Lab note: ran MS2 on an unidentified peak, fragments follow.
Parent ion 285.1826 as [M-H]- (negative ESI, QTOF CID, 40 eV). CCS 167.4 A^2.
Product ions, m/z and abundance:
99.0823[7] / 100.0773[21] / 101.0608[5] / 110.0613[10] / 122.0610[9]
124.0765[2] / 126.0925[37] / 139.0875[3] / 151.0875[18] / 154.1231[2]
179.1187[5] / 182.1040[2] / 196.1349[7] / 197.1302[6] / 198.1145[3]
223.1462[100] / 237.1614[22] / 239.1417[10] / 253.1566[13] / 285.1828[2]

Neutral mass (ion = [M-H]-): 285.1826 + 1.0073 = 286.1899 Da.
7 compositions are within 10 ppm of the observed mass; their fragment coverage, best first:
C14H26N2O4 +2.2 ppm, 99%
C12H23FN6O -6.5 ppm, 94%
C15H22N6 -2.5 ppm, 30%
C14H27ClN4 -8.9 ppm, 26%
C14H26N2O4 is favoured by the fragmentation data (+2.2 ppm; RDBE 3).
Working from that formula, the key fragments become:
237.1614 C13H21N2O2-, loss of CH4O2
223.1462 C12H19N2O2-, loss of C2H6O2
151.0875 C8H11N2O-, loss of C6H14O3
126.0925 C7H12NO-, loss of C7H13NO3
100.0773 C5H10NO-, loss of C9H15NO3
The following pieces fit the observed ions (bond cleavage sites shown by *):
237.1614 *C(C)C(*)NC(=O)C1CCCN1C(=O)C(C)(C)C
223.1462 *CC(*)NC(=O)C1CCCN1C(=O)C(C)(C)C
126.0925 *CCN(*)C(=O)C(C)(C)C
100.0773 *N(*)C(=O)C(C)(C)C
All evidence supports C14H26N2O4 with the connectivity CC(O)C(CO)NC(=O)C1CCCN1C(=O)C(C)(C)C.
